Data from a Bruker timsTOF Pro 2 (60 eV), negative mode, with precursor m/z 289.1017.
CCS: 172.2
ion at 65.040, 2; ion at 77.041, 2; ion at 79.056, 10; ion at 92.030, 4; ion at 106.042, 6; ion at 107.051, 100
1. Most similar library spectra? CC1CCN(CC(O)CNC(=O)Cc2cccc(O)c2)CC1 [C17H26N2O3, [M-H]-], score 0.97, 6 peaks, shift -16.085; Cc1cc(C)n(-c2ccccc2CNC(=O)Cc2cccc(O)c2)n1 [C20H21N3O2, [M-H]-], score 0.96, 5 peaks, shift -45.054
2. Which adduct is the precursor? [M-H]-
3. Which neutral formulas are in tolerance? C15H18N2O2S (+0.3 ppm), C14H20ClFO3 (+1.6 ppm), C23H14 (-2.0 ppm), C7H14F4N6O2 (-8.5 ppm); 37 CHNOPSFCl formulas within 10 ppm
4. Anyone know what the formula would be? C15H18N2O2S
5. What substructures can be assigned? amide, phenol, benzene ring, thiazole
6. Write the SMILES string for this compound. Cc1cnc(C(C)(C)NC(=O)Cc2cccc(O)c2)s1
